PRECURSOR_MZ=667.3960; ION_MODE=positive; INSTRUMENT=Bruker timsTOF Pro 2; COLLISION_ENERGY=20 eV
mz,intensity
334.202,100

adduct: [2M+H]+
neutral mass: 333.1940
formula: C19H27NO4
fragments: 334.202 C19H28NO4+
rdbe: 7
